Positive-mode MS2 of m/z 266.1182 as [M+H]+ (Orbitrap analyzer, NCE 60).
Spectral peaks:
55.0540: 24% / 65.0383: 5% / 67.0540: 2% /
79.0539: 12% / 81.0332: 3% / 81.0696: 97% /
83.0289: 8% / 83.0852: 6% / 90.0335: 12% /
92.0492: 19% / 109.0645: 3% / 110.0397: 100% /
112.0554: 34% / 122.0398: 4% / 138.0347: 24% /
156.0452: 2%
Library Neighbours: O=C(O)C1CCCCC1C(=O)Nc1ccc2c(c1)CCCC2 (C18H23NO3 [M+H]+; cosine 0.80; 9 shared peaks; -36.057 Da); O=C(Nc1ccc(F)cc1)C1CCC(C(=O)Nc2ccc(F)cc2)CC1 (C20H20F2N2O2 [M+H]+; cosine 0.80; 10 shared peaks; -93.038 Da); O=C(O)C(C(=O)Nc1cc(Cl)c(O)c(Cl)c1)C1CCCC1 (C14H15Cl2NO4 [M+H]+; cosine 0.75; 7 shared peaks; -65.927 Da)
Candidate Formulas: C11H21Cl2N3 (-1.2 ppm), C14H16FNO3 (-1.9 ppm), C9H19N3O4S (+4.9 ppm); 11 CHNOPSFCl formulas within 5 ppm
Formula: C14H16FNO3
Fragments: 112.0554 C6H7FN+; 110.0397 C6H5FN+; 81.0696 C6H9+
Groups: carboxylic acid; amide; benzene ring; aryl fluoride
Smiles: O=C(O)C1CCCCC1C(=O)Nc1ccccc1F
